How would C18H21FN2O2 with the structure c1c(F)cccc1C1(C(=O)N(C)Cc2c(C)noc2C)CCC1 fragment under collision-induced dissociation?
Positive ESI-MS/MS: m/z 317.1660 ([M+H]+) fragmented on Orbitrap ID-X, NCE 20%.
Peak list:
MINOR (≤ 5 %): [68.049 [C4H6N+]	124.076 [C7H10NO+]	190.103 [C12H13FN+]	220.113 [C13H15FNO+]	246.093	274.124 [C16H17FNO2+]	289.135 [C16H18FN2O2+]]
INTERMEDIATE (5–30 %): [110.060 [C6H8NO+]	208.113 [C12H15FNO+]	276.140]
DOMINANT (> 30 %): [149.076 [C10H10F+]	317.166 [C18H22FN2O2+]]
